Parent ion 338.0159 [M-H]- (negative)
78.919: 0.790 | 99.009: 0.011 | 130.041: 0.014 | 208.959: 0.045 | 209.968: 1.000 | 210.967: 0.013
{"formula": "C13H14BrN3O3", "precursor_ion": "C13H13BrN3O3-", "fragments": "209.968 C7H5BrN3-, 78.919 Br-", "smiles": "CCn1c(NC(=O)CCC(=O)O)nc2ccc(Br)cc21", "instrument": "Bruker timsTOF Pro 2", "collision_energy": "60 eV", "ccs": "170.9"}
